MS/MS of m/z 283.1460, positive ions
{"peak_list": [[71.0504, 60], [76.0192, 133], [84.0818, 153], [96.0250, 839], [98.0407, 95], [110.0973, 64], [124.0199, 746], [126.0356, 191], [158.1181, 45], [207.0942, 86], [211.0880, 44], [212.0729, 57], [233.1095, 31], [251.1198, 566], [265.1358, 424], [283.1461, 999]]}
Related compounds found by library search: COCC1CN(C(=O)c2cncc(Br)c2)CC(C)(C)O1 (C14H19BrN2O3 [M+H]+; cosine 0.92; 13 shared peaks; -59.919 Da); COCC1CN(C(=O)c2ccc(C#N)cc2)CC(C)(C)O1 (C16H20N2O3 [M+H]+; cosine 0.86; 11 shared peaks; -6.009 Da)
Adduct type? [M+H]+
So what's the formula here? C14H19FN2O3
Which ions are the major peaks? 265.1358 C14H18FN2O2+, 251.1198 C13H16FN2O2+, 207.0942 C11H12FN2O+, 126.0356 C6H5FNO+, 124.0199 C6H3FNO+, 98.0407 C5H5FN+, 96.0250 C5H3FN+, 84.0818 C5H10N+
Name: 4-(5-fluoropyridine-3-carbonyl)-6-(methoxymethyl)-2,2-dimethylmorpholine
Enter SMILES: COCC1CN(C(=O)c2cncc(F)c2)CC(C)(C)O1
Instrument: Bruker timsTOF Pro 2
Which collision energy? stepped 20/40/60 eV
Collision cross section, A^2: 169.6
